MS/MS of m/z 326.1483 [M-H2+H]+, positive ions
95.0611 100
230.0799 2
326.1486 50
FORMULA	C18H21N3O3
FRAGMENTS	95.0611 C5H7N2+
SMILES	COc1ccnc(N2CCN(Cc3ccc(C(=O)O)cc3)CC2)c1
INSTRUMENT	Bruker timsTOF Pro 2
COLLISION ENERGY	stepped 20/40/60 eV
